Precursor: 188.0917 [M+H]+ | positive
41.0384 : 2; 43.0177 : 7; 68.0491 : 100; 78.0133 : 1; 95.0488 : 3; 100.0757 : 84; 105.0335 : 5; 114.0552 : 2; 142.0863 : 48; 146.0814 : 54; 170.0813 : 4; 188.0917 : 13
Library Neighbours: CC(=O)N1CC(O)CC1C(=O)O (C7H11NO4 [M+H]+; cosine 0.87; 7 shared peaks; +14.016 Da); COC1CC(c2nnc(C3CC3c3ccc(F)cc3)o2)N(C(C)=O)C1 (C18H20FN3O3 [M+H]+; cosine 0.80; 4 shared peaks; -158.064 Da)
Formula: C8H13NO4
Smiles: COC1CC(C(=O)O)N(C(C)=O)C1
Instrument: Orbitrap ID-X
Collision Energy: stepped or merged NCE 15/20/60
